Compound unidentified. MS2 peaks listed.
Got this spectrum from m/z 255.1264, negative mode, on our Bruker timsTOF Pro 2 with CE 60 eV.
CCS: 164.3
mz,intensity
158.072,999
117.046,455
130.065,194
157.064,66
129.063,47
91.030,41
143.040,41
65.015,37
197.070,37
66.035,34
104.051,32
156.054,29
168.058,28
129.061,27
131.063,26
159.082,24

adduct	[M-H]-
formula	C14H16N4O
smiles	O=C(Nc1cccc(-c2cc[nH]n2)c1)C1CCNC1
name	N-[3-(1H-pyrazol-3-yl)phenyl]pyrrolidine-3-carboxamide
